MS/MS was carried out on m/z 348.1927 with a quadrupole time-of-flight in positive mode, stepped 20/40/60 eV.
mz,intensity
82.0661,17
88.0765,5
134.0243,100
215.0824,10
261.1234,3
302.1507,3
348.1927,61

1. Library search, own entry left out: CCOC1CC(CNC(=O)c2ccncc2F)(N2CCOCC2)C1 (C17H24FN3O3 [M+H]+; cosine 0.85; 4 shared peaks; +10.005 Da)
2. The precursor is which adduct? [M+H]+
3. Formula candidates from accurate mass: C13H28F3N3O2S (0.0 ppm), C19H21N7 (-1.2 ppm), C18H25N3O4 (+2.6 ppm), C19H26FN3S (+6.6 ppm); 35 CHNOPSFCl formulas within 10 ppm
4. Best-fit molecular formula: C18H25N3O4
5. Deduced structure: CCOC1CC(CNC(=O)c2cc(C#N)oc2C)(N2CCOCC2)C1
